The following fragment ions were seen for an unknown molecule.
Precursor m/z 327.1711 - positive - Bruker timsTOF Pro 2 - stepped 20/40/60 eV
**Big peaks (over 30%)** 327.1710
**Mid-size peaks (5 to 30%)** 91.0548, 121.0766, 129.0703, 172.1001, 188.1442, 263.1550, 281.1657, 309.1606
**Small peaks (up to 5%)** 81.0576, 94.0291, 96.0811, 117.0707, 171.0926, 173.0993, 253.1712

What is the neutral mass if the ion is [M+H]+? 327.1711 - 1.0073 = 326.1638 Da.
40 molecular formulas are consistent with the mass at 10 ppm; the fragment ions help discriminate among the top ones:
C16H23FN2O4 -1.1 ppm, 97%
C19H22N2O3 +2.4 ppm, 97%
C12H19FN8O2 +7.1 ppm, 89%
C14H20F2N6O -8.7 ppm, 90%
Tie-break: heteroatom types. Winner C19H22N2O3 (+2.4 ppm, RDBE 10); runner-up C16H23FN2O4 needs more element kinds.
So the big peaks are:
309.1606 C19H21N2O2+, loss of water (H2O)
281.1657 C18H21N2O+, loss of formic acid (or H2O + CO) (CH2O2)
263.1550 C18H19N2+, loss of CH4O3
253.1712 C17H21N2+, loss of C2H2O3
188.1442 C13H18N+, loss of C6H5NO3
172.1001 C11H12N2+, loss of C8H11O3
129.0703 C10H9+, loss of C9H14N2O3
121.0766 C7H9N2+, loss of C12H14O3
91.0548 C7H7+, loss of C12H16N2O3; benzyl/tropylium
Rough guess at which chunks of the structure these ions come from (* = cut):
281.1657 *c1cccc(N2CCCC(CO)(Cc3ccccc3)C2)n1
263.1550 *CC1(Cc2ccccc2)CCCN(c2cccc(*)n2)C1
253.1712 *c1cccc(N2CCCC(*)(Cc3ccccc3)C2)n1
188.1442 *CC1(Cc2ccccc2)CCCN(*)C1
The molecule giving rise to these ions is O=C(O)c1cccc(N2CCCC(CO)(Cc3ccccc3)C2)n1 (C19H22N2O3).
